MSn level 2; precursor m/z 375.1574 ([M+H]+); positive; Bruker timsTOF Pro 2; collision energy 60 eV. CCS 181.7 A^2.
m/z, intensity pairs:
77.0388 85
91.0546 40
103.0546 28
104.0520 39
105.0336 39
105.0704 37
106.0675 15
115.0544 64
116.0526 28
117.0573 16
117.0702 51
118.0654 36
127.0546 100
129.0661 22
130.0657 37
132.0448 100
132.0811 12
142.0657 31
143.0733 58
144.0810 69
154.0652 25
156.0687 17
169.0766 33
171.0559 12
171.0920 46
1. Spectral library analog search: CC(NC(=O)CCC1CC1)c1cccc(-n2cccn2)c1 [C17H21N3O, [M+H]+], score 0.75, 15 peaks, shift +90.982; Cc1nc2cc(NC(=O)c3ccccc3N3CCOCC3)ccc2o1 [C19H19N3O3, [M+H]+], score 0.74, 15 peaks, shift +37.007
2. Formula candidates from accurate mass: C20H18N6O2 (+2.7 ppm), C13H28Cl2N4O4 (+3.6 ppm), C16H23F5O4 (-4.1 ppm), C17H19F5N4 (-7.7 ppm), C15H26F3O5P (+8.4 ppm); 102 CHNOPSFCl formulas within 10 ppm
3. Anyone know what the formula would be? C20H18N6O2
4. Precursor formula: C20H19N6O2+
5. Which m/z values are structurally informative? 91.0546 = benzyl/tropylium, 77.0388 = phenyl
6. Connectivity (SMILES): O=C(Cn1nnc2ccccc2c1=O)NCc1ccccc1Cn1cccn1
